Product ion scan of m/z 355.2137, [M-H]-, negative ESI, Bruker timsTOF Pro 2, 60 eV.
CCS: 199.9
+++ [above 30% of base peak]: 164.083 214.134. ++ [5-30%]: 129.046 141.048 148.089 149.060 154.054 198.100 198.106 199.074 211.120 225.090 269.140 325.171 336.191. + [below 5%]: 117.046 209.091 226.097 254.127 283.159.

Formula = C20H28N4O2
Smiles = CC1(O)CCN(CC(=O)Nc2cc(C(C)(C)C)nn2-c2ccccc2)C1
